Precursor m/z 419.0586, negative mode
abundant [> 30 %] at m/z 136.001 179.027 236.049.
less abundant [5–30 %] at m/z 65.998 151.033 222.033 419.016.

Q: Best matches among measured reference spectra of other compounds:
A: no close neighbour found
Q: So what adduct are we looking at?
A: [M-H]-
Q: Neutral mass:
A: 420.0659
Q: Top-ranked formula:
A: C18H17ClN4O4S
Q: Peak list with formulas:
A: 236.049 C10H10N3O2S-
Q: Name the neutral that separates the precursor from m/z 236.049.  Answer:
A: C8H6ClNO2
Q: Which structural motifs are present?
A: amide, methoxy, thioether, benzene ring, pyridine, pyrimidine, aryl chloride
Q: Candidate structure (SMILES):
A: COc1ccc(Cl)cc1NC(=O)CSc1ccnc2c1c(=O)n(C)c(=O)n2C
Q: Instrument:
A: Orbitrap ID-X
Q: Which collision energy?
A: NCE 20/30/60 merged
